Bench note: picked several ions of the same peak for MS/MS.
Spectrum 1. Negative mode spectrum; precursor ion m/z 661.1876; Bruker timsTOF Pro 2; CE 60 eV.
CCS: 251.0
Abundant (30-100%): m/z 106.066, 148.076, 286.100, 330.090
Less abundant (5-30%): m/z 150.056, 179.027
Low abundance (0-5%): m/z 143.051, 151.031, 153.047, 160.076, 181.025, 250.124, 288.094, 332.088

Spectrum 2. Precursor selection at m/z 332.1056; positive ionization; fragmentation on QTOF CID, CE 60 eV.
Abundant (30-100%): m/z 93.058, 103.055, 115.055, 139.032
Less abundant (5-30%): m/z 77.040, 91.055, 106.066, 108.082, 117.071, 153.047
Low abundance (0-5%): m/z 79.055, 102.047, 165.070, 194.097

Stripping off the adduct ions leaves 331.0974 from 661.1876 as [2M-H]-, 331.0983 from 332.1056 as [M+H]+.
FORMULA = C18H18ClNO3
FRAGMENTS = from the [M+H]+ precursor, 139.032 C8H8Cl+, 115.055 C9H7+, 103.055 C8H7+, 93.058 C6H7N+, 77.040 C6H5+
SMILES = Cc1ccc(CCC(=O)Nc2cc(C(=O)O)ccc2C)cc1Cl
NAME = 3-[3-(3-chloro-4-methylphenyl)propanamido]-4-methylbenzoic acid
